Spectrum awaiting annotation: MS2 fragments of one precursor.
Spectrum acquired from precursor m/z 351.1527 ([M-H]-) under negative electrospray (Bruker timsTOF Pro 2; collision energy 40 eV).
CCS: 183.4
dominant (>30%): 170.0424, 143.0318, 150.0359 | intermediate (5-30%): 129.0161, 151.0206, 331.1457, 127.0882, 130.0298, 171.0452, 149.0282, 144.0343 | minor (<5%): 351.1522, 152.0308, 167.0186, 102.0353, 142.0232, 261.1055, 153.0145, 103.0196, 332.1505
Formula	C18H22F2N2O3
Smiles	CCCC(=O)N1CCC(C(=O)NC2COc3cc(F)cc(F)c32)CC1
Name	1-butanoyl-N-(4,6-difluoro-2,3-dihydro-1-benzofuran-3-yl)piperidine-4-carboxamide
